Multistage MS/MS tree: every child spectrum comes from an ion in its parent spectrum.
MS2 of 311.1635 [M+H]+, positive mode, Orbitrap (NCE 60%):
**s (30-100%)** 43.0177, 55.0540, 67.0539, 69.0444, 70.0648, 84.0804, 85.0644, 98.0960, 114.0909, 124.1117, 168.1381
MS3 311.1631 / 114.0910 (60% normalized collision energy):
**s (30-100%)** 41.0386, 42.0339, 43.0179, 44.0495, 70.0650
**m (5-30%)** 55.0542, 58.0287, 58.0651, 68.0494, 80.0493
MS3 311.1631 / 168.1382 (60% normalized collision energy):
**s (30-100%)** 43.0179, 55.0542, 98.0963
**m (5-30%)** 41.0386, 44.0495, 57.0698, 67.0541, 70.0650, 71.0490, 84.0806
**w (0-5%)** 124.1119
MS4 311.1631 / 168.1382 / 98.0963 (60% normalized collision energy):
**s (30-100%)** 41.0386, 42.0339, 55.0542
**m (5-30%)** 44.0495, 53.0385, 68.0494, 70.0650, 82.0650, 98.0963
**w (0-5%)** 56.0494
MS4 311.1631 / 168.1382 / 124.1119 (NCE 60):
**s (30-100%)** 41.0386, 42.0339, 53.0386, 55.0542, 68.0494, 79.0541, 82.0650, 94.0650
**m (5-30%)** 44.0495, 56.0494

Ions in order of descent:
C15H24ClN4O+, minus C9H12ClN3 gives C6H12NO+
C15H24ClN4O+, minus C5H6ClN3 gives C10H18NO+, minus C4H6O gives C6H12N+
C15H24ClN4O+, minus C5H6ClN3 gives C10H18NO+, minus C2H4O gives C8H14N+
What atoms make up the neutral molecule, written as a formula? C15H23ClN4O
Elucidated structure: O1CCCC1CN1CCC(N(C)c2ncc(Cl)cn2)CC1
